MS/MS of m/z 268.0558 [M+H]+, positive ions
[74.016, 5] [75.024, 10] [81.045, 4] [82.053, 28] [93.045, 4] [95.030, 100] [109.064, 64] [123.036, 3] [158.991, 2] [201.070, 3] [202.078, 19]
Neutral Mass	267.0478
Formula	C11H10FN3O2S
Precursor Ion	C11H11FN3O2S+
Groups	sulfonamide; benzene ring; pyrimidine; aryl fluoride
Smiles	Cc1ccnc(NS(=O)(=O)c2cccc(F)c2)n1
Instrument	Bruker timsTOF Pro 2
Collision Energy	40 eV
Ccs	154.1
